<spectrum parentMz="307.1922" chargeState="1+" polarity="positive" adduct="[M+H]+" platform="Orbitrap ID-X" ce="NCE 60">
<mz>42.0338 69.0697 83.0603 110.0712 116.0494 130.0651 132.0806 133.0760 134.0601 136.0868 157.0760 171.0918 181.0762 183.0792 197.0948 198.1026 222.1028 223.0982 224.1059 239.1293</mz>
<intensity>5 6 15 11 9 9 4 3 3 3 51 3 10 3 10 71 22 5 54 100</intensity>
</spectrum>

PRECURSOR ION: C19H23N4+
FORMULA: C19H22N4
RDBE: 11
GROUPS: aniline nitrogen, benzene ring, pyrazole, pyrimidine
SMILES: C1CCC(Nc2cc(C)nc3c(-c4ccccc4)c(C)nn23)C1
